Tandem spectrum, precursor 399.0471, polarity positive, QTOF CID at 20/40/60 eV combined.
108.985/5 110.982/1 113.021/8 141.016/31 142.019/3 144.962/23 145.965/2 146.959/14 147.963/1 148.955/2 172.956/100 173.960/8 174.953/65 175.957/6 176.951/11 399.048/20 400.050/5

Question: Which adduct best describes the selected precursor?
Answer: [M+H]+
Question: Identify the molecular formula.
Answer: C18H14Cl2F2N2O2
Question: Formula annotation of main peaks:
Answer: 141.016 C7H3F2O+; 113.021 C6H3F2+
Question: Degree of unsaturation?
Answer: 11
Question: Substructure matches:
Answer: amide; benzene ring; piperazine; aryl fluoride; aryl chloride
Question: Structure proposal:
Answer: Clc1c(Cl)cccc1C(=O)N1CCN(C(=O)c2cc(F)ccc2F)CC1
